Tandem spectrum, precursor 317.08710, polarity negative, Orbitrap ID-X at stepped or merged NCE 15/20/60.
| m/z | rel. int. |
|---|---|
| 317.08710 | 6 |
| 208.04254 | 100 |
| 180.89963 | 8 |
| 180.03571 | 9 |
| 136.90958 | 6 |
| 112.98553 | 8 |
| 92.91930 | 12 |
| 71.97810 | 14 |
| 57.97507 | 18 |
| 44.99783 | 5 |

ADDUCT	[M-H]-
NEUTRAL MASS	318.0951
FORMULA	C15H15FN4OS
RDBE	10
GROUPS	thioether; benzene ring; pyrimidine; aryl fluoride
SMILES	CCCc1cc(=O)nc2[nH]nc(SCc3ccccc3F)n12
